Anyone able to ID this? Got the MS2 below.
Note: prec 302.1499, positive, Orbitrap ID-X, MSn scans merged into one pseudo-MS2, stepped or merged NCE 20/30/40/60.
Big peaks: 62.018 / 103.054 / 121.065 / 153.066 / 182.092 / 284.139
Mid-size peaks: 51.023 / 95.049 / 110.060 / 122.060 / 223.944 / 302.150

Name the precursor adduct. [M+H]+. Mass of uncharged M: 301.1426. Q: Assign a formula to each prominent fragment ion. 284.139 C16H18N3O2+, 182.092 C8H12N3O2+, 153.066 C7H9N2O2+, 121.065 C8H9O+, 110.060 C6H8NO+, 103.054 C8H7+, 95.049 C6H7O+, 51.023 C4H3+. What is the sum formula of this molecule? C16H19N3O3. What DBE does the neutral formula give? 9. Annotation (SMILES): O=c1cc(C2CCN(CC(O)c3ccccc3)C2)[nH]c(=O)[nH]1.
